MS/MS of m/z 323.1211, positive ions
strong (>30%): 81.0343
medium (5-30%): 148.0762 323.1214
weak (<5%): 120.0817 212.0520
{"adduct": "[M+H]+", "formula": "C16H16F2N2O3", "groups": "amide; benzene ring; furan", "smiles": "CNC(=O)c1ccc(CN(Cc2ccco2)C(=O)C(F)F)cc1", "name": "4-({2,2-difluoro-N-[(furan-2-yl)methyl]acetamido}methyl)-N-methylbenzamide", "instrument": "Bruker timsTOF Pro 2", "collision_energy": "20 eV", "ccs": "176.0"}
